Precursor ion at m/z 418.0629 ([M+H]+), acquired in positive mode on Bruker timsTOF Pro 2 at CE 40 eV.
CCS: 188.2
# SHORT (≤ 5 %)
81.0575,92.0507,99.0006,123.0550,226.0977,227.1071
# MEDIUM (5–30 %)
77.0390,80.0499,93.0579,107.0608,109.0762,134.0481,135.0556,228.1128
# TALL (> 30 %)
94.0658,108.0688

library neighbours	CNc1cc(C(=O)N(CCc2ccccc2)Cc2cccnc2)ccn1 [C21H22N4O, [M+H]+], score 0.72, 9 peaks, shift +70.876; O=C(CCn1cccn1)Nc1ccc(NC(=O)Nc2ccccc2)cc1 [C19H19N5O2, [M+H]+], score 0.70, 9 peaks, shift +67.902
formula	C19H16ClN3O4S
precursor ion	C19H17ClN3O4S+
smiles	O=C(Nc1ccccc1)Nc1cccc(NS(=O)(=O)c2cccc(Cl)c2O)c1
